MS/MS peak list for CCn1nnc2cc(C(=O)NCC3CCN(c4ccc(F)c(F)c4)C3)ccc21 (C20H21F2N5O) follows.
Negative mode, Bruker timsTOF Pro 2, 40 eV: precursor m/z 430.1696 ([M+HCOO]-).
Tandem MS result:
ms2 = [(384.163, 100, "C20H20F2N5O-"), (189.077, 28, "C9H9N4O-"), (146.071, 13, "C8H8N3-"), (118.065, 26, "C8H8N-"), (117.020, 7)]
